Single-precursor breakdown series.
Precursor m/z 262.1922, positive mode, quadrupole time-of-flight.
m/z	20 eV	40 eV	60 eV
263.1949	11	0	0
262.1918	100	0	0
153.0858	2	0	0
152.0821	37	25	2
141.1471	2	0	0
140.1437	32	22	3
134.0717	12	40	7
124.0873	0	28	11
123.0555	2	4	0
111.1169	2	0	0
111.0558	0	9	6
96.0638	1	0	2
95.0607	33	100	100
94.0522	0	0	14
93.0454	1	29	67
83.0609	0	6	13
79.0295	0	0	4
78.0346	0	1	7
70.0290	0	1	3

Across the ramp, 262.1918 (C15H24N3O+) is the base peak at the low end and 95.0607 (C5H7N2+) at the high end.
Question: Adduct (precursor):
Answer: [M+H]+
Question: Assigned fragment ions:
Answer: 152.0821 C7H10N3O+; 140.1437 C9H18N+; 134.0717 C7H8N3+; 124.0873 C6H10N3+; 95.0607 C5H7N2+; 93.0454 C5H5N2+
Question: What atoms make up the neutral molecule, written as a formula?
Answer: C15H23N3O
Question: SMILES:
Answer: Cc1nccc(C(=O)N(C)C2CCCCCCC2)n1
Question: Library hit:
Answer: N-cyclooctyl-N,2-dimethylpyrimidine-4-carboxamide
